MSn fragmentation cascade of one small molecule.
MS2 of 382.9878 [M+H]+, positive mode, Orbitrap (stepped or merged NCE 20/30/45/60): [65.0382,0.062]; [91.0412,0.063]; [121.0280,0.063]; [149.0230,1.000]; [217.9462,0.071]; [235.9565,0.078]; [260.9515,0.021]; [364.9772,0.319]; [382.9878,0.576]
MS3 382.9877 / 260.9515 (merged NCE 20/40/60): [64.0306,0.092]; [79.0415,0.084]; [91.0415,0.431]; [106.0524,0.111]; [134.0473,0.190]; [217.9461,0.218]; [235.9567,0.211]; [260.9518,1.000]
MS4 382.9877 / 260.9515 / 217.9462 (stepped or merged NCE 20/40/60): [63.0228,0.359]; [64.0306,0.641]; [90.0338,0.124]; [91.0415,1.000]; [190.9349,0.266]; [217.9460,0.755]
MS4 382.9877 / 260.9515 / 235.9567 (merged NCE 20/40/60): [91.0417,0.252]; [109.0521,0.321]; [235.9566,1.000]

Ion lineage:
C14H12IN2O3+, minus C7H6O2 gives C7H6IN2O+, minus CHNO gives C6H5IN+
FORMULA: C14H11IN2O3
SMILES: Cc1nc(NC(=O)c2ccc3c(c2)OCO3)ccc1I
